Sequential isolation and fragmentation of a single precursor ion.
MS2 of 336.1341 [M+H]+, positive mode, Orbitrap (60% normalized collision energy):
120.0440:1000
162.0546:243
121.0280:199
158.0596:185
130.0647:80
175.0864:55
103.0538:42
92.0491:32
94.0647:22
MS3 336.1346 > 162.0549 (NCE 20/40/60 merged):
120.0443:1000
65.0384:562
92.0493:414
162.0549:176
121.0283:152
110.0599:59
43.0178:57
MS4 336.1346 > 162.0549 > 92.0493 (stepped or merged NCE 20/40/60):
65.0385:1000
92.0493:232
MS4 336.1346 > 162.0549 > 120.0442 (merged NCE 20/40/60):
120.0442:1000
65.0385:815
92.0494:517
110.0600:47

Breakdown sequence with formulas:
C19H18N3O3+ -(C10H10N2O)-> C9H8NO2+ -(C3H2O2)-> C6H6N+
C19H18N3O3+ -(C10H10N2O)-> C9H8NO2+ -(C2H2O)-> C7H6NO+
FORMULA: C19H17N3O3
SMILES: CC(=O)Nc1ccc(C(=O)NCc2cncc(-c3ccco3)c2)cc1
